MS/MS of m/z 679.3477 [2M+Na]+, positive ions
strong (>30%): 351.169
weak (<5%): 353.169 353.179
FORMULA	C19H24N2O3
INSTRUMENT	Bruker timsTOF Pro 2
COLLISION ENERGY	40 eV
CCS	245.4
